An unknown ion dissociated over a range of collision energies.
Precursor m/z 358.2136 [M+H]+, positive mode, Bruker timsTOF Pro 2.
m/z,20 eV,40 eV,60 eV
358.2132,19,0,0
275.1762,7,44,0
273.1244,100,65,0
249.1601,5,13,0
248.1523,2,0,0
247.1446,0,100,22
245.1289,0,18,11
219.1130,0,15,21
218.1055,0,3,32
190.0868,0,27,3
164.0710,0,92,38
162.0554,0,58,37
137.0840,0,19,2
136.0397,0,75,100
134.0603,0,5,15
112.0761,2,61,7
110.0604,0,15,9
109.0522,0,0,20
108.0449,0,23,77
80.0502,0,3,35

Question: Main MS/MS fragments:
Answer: 275.1762 C16H23N2O2+, 273.1244 C15H17N2O3+, 249.1601 C14H21N2O2+, 247.1446 C14H19N2O2+, 245.1289 C14H17N2O2+, 219.1130 C12H15N2O2+, 218.1055 C12H14N2O2+, 190.0868 C11H12NO2+
Question: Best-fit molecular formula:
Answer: C20H27N3O3
Question: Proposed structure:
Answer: CCOc1ccc(C(=O)N2CCCCC2)cc1NC(C)c1cc(C)on1
Question: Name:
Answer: 2-ethoxy-N-[1-(5-methyl-1,2-oxazol-3-yl)ethyl]-5-(piperidine-1-carbonyl)aniline
